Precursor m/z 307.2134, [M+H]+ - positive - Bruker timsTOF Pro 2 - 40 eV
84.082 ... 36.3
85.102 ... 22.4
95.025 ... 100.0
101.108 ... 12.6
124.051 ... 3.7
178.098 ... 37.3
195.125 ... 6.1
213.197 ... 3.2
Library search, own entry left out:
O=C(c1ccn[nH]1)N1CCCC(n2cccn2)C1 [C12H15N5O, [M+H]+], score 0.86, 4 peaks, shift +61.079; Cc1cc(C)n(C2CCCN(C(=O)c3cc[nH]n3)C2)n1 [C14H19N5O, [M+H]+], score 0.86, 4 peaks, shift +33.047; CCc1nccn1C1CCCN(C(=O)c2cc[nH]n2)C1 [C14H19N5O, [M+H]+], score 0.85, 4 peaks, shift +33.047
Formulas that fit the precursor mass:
C16H26N4O2 (+1.8 ppm), C16H34OS2 (+3.3 ppm), C14H31N2O3P (-3.6 ppm), C15H31ClN2O2 (-4.2 ppm); 11 CHNOPSFCl formulas within 10 ppm
So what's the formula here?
C16H26N4O2
How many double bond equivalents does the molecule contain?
6
Any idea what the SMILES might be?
CC(C(=O)NC1CCN(C(=O)c2cn[nH]c2)CC1)C(C)(C)C
Assigned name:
2,3,3-trimethyl-N-[1-(1H-pyrazole-4-carbonyl)piperidin-4-yl]butanamide
